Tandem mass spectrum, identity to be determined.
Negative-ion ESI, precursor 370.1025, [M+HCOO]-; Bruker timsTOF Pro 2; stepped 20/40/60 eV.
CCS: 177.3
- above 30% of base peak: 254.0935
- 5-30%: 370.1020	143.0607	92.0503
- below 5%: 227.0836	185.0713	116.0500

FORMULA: C15H14F3N3O2
SMILES: O=C(c1cnn(-c2ccccc2)c1)N1CCC(O)(C(F)(F)F)C1
